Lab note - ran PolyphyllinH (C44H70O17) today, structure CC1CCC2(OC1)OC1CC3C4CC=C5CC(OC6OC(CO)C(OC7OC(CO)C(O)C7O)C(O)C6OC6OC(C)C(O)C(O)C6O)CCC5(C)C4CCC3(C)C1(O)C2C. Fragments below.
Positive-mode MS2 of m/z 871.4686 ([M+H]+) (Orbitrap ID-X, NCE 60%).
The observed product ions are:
MID, 5 to 30%: 57.0332 [C3H5O+]; 69.0332 [C4H5O+]; 69.0696 [C5H9+]; 81.0696 [C6H9+]; 83.0487 [C5H7O+]; 93.0696 [C7H9+]; 97.0280 [C5H5O2+]; 105.0696 [C8H9+]; 107.0853 [C8H11+]; 111.0436 [C6H7O2+]; 121.1009; 131.0853; 133.1010; 145.1009; 157.1007; 171.1165; 251.1792 | HIGH, over 30%: 71.0488 [C4H7O+]; 85.0281 [C4H5O2+]; 213.1637
